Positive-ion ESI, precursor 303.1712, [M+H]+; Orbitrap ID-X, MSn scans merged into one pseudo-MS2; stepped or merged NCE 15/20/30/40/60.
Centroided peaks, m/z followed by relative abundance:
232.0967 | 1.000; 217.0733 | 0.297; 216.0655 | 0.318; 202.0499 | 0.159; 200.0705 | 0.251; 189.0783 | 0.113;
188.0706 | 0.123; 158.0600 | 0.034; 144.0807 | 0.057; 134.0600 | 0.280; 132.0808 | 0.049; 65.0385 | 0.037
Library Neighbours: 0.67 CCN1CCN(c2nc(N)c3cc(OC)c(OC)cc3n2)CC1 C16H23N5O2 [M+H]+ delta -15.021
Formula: C17H22N2O3
Neutral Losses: C4H9N (pyrrolidine) to 232.0967
Rdbe: 8
Smiles: COc1ccc(OC)c2c(=O)c(CN3CCCC3)c(C)[nH]c12
Name: 5,8-dimethoxy-2-methyl-3-(1-pyrrolidinylmethyl)-4-quinolinol
